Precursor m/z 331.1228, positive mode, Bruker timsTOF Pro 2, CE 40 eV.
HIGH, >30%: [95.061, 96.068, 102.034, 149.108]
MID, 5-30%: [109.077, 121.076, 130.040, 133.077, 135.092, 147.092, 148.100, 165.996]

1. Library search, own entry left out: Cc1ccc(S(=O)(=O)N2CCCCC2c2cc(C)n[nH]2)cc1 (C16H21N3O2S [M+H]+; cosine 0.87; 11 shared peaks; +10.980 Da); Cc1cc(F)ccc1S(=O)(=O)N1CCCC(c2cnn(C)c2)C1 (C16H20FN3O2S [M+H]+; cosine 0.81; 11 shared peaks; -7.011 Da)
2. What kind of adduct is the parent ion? [M+H]+
3. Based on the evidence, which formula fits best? C16H18N4O2S
4. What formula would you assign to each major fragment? 165.996 C7H4NO2S+, 149.108 C9H13N2+, 102.034 C7H4N+, 96.068 C5H8N2+, 95.061 C5H7N2+
5. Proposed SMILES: Cc1cc(C2CCCCN2S(=O)(=O)c2cccc(C#N)c2)[nH]n1
